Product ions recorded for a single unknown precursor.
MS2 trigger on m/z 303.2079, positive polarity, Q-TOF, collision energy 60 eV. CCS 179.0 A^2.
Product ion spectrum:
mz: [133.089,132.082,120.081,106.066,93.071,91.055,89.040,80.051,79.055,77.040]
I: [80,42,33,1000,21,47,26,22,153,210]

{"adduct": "[M+H]+", "formula": "C18H26N2O2", "smiles": "CC(C)Nc1cccc(CNC(=O)C2(C)CC3CCC2O3)c1", "name": "2-methyl-N-({3-[(propan-2-yl)amino]phenyl}methyl)-7-oxabicyclo[2.2.1]heptane-2-carboxamide"}
